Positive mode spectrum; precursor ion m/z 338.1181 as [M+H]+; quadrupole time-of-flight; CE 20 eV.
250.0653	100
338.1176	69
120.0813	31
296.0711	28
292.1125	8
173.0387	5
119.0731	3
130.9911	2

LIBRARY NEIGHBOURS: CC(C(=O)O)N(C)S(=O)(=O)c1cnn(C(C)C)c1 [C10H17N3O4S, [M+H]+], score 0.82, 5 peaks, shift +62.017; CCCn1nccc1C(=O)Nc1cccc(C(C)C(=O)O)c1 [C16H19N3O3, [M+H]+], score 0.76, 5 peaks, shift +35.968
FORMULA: C15H19N3O4S
NEUTRAL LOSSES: C3H6 (propene) to 296.0711; CH2O2 (formic acid (or H2O + CO)) to 292.1125
SMILES: CC(C)n1cc(S(=O)(=O)NC(Cc2ccccc2)C(=O)O)cn1
